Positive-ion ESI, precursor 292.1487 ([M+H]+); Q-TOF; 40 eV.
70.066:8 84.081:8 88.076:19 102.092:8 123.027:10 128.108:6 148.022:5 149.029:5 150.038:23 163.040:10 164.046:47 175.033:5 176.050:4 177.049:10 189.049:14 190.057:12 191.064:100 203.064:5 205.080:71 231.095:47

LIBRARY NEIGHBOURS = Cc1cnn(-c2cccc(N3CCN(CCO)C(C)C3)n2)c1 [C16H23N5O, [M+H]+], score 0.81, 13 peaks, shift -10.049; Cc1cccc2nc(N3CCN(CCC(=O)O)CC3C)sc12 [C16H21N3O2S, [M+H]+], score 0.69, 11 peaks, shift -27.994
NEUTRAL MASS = 291.1405
CANDIDATE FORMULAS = C12H22FN3O2S (-0.9 ppm), C15H21N3OS (+3.1 ppm), C14H23ClFNO2 (+4.4 ppm), C7H17F4N7O (-5.7 ppm), C7H20ClF2N7O (+9.7 ppm); 21 CHNOPSFCl formulas within 10 ppm
FORMULA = C15H21N3OS
RDBE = 7
SMILES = Cc1cccc2sc(N3CCN(CCO)C(C)C3)nc12
